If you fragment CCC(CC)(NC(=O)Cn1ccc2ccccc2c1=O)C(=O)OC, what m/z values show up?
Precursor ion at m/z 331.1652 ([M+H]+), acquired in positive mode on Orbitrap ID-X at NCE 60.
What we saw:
| m/z | rel. int. | ion |
|---|---|---|
| 146.0600 | 100 | C9H8NO+ |
| 158.0600 | 98 | C10H8NO+ |
| 128.0494 | 16 | C9H6N+ |
| 186.0552 | 2 | C11H8NO2+ |
